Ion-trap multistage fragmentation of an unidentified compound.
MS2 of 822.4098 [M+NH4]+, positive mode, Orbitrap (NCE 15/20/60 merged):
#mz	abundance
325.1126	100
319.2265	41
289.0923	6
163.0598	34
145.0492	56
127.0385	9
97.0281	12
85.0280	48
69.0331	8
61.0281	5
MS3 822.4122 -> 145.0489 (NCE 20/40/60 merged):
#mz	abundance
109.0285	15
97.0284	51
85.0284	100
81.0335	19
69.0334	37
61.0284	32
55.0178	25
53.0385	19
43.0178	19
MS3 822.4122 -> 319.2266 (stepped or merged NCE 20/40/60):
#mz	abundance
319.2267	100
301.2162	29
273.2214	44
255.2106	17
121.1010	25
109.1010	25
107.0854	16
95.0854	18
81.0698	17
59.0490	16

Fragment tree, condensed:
C38H64NO18+ -(C32H55NO14)-> C6H9O4+
C38H64NO18+ -(C18H33NO15)-> C20H31O3+
1. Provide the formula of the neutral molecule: C38H60O18
2. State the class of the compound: Prenol lipids
3. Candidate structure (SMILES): C=C1CC23CCC4C(C)(C(=O)O)CCCC4(C)C2CCC1(OC1OC(CO)C(O)C(OC2OC(CO)C(O)C(O)C2O)C1OC1OC(CO)C(O)C(O)C1O)C3
4. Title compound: Rebaudioside B
5. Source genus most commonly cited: Stevia
